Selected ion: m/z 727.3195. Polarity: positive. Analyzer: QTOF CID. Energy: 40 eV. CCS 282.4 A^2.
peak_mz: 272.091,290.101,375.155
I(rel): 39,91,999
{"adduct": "[2M+Na]+", "formula": "C18H20N6O2", "fragments": "290.101 C14H13N5NaO+, 272.091 C14H11N5Na+", "name": "1-{5-phenyl-[1,2,4]triazolo[1,5-a]pyrimidin-7-yl}azetidin-3-yl N-(propan-2-yl)carbamate", "smiles": "CC(C)NC(=O)OC1CN(c2cc(-c3ccccc3)nc3ncnn23)C1"}
